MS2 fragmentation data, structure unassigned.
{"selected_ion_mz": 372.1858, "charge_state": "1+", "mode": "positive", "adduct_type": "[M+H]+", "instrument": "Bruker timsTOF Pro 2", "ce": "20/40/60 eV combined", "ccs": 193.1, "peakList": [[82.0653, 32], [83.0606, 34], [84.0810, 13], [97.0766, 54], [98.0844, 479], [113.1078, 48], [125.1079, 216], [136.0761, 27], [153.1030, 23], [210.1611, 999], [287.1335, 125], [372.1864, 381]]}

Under [M+H]+, neutral M equals 372.1858 - 1.0073 = 371.1785 Da.
We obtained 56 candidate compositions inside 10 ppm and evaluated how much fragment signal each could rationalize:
C19H25N5OS +1.5 ppm, 100%
C14H20F3N9 -2.3 ppm, 100%
C16H23F2N5O3 +4.4 ppm, 100%
C15H25N5O6 -5.3 ppm, 100%
Spectrum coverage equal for C19H25N5OS and C14H20F3N9. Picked C19H25N5OS, +1.5 ppm, RDBE 10.
Sub-formulas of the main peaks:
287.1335 C15H19N4S+, loss of C4H7NO
210.1611 C11H20N3O+, loss of C8H6N2S
125.1079 C7H13N2+, loss of C12H13N3OS
113.1078 C6H13N2+, loss of C13H13N3OS
98.0844 C5H10N2+, loss of C14H16N3OS
97.0766 C5H9N2+, loss of C14H17N3OS
83.0606 C4H7N2+, loss of C15H19N3OS
82.0653 C5H8N+, loss of C14H18N4OS
Structural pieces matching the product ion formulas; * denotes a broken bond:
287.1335 *C(C)N1CCN(Cc2nnc(-c3ccccc3)s2)CC1
210.1611 *CN1CCN(C(C)C(=O)NC2CC2)CC1
125.1079 *CN1CCN(C(*)C)CC1
113.1078 *C(C)N1CCN(*)CC1
Identity: N-cyclopropyl-2-{4-[(5-phenyl-1,3,4-thiadiazol-2-yl)methyl]piperazin-1-yl}propanamide, C19H25N5OS, structure CC(C(=O)NC1CC1)N1CCN(Cc2nnc(-c3ccccc3)s2)CC1.
